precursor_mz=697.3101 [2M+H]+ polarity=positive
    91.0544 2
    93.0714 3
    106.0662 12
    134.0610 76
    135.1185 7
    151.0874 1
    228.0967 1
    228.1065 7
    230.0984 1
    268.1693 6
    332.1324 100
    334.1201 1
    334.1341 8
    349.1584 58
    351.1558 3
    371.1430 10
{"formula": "C18H24N2O3S", "precursor_ion": "C36H49N4O6S2+", "smiles": "CC1(C)C2CCC13CS(=O)(=O)N(Cc1ccc(C(N)=O)cc1)C3C2", "instrument": "Bruker timsTOF Pro 2", "collision_energy": "60 eV", "ccs": "256.9"}
